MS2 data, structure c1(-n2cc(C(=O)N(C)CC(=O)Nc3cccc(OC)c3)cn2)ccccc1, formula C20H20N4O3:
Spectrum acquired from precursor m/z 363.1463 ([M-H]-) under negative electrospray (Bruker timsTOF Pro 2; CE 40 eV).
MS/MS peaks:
mass,Int.,Annotation
225.0551,1000,
121.0411,830,C6H5N2O-
143.0618,783,C9H7N2-
193.0984,745,C10H13N2O2-
122.0610,720,C7H8NO-
134.0250,387,C7H4NO2-
107.0384,367,
106.0176,310,C5H2N2O-
92.0512,221,C6H6N-
240.0797,209,C13H10N3O2-
187.0884,203,C11H11N2O-
214.0983,147,C12H12N3O-
199.0746,110,
169.0406,94,C10H5N2O-
112.0397,28,
148.0165,24,
